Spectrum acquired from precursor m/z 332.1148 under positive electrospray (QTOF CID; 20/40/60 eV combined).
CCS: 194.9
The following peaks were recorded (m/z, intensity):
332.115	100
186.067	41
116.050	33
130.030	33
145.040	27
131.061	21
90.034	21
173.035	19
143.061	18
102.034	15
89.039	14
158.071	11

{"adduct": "[M+H]+", "formula": "C18H13N5O2", "smiles": "O=C(Nc1cccc(-c2cn[nH]c2)c1)c1n[nH]c(=O)c2ccccc12"}
